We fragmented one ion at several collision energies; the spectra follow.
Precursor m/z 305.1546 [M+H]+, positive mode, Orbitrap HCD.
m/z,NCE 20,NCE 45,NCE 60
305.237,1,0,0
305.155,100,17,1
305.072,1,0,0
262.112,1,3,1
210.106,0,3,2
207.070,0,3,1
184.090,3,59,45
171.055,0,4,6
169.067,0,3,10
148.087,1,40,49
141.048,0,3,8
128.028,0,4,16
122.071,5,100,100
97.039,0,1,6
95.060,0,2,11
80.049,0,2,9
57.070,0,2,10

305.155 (C14H21N6S+) is most intense at low collision energy but is overtaken by 122.071 (C6H8N3+) at high collision energy.
Q: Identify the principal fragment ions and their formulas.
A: 184.090 C8H14N3S+, 148.087 C8H10N3+, 128.028 C4H6N3S+, 122.071 C6H8N3+
Q: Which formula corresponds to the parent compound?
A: C14H20N6S
Q: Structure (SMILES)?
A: CC(C)(C)c1nnc(N2CCN(c3ncccn3)CC2)s1
